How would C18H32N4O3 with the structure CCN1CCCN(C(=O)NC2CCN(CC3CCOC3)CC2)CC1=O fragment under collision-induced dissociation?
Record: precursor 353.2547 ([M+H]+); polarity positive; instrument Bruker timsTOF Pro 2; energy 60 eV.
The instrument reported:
Mass         height       assignment
211.145      26           C11H19N2O2+
141.103      24           C7H13N2O+
139.087      100          C7H11N2O+
125.072      5            C6H9N2O+
98.097       82           C6H12N+
96.081       9            C6H10N+
96.045       4            C5H6NO+
84.082       6            C5H10N+
83.050       6            C5H7O+
72.082       4            C4H10N+
70.066       9            C4H8N+
Ion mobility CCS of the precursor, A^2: 184.3
